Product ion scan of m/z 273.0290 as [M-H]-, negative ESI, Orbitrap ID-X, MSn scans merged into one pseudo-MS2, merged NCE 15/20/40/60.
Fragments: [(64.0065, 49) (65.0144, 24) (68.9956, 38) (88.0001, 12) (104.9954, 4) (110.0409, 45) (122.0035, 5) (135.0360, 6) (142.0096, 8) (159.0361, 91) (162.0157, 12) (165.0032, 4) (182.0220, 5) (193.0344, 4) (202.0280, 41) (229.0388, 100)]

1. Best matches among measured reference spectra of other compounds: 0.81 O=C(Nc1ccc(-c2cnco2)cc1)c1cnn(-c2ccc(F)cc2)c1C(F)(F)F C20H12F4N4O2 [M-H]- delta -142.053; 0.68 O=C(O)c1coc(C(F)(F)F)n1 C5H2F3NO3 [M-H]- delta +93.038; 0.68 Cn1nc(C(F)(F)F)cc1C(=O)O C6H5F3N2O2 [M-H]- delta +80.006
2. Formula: C11H6F4N2O2
3. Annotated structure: c1cc(F)ccc1-n1ncc(C(=O)O)c1C(F)(F)F
